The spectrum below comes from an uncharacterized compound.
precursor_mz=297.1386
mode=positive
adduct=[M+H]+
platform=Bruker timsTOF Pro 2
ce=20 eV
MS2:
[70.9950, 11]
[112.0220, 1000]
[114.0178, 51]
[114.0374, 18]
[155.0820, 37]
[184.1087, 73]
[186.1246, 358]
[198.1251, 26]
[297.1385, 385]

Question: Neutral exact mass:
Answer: 296.1307
Question: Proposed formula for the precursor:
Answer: C13H21N4O2S+
Question: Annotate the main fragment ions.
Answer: 186.1246 C8H16N3O2+; 184.1087 C8H14N3O2+; 112.0220 C5H6NS+
Question: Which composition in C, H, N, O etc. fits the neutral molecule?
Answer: C13H20N4O2S
Question: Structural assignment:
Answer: c1(CN(C)CCN2C(=O)NC(C)(C)C2=O)cnc(C)s1
Question: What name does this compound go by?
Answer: 5,5-dimethyl-3-(2-{methyl[(2-methyl-1,3-thiazol-5-yl)methyl]amino}ethyl)imidazolidine-2,4-dione
